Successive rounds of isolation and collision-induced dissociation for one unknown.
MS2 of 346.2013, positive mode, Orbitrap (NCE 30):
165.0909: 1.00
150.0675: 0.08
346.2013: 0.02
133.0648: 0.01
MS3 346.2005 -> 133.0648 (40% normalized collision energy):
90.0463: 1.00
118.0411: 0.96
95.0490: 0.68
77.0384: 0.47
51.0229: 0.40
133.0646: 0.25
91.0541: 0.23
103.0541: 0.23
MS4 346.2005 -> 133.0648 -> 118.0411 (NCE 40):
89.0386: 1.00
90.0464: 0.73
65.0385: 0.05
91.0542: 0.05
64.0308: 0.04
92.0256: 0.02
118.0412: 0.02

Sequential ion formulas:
C20H28NO4+ -(C11H19NO3)-> C9H9O+ -(CH3)-> C8H6O+
ADDUCT	[M+H]+
FORMULA	C20H27NO4
SMILES	COc1ccc(CCNCC(O)COc2cccc(C)c2)cc1OC
NAME	Bevantolol
